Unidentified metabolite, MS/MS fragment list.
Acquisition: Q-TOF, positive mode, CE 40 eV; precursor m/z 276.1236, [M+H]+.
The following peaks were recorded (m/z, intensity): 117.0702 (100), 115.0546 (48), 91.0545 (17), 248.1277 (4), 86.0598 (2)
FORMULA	C15H17NO4
SMILES	O=C(O)C1CN(C(=O)C2(c3ccccc3)CC2)CCO1
